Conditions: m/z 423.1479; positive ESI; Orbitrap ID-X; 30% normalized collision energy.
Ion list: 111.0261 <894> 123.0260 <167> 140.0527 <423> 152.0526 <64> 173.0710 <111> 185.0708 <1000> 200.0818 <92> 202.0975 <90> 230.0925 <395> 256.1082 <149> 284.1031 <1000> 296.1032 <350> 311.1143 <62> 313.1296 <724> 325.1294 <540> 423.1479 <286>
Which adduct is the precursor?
[M+H]+
Anyone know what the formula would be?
C22H22N4O3S
What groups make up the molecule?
amide, lactam, pyridine, thiophene, pyrimidine
Tentative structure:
O=C1CC(C(=O)N2CCc3nc4ccccn4c(=O)c3C2)CN1CCc1cccs1
